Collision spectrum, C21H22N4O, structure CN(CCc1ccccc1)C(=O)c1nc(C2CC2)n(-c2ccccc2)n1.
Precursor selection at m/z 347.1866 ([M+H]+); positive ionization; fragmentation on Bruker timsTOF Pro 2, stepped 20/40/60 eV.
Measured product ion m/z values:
strong (>30%): 212.083 [C12H10N3O+] 347.187 [C21H23N4O+]
medium (5-30%): 77.039 [C6H5+] 105.070 [C8H9+] 117.045 243.125 [C13H15N4O+]
weak (<5%): 79.055 [C6H7+] 89.039 [C7H5+] 90.035 103.055 [C8H7+] 225.114 [C13H13N4+] 230.093
